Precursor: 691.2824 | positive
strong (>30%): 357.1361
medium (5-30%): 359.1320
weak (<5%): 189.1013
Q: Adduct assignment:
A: [2M+Na]+
Q: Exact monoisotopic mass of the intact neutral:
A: 334.1463
Q: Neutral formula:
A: C16H22N4O2S
Q: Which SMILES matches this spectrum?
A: CCCOc1ncccc1CNC(=O)NC(CC)c1nccs1
Q: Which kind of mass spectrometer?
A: Bruker timsTOF Pro 2
Q: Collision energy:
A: stepped 20/40/60 eV
Q: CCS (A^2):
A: 261.5
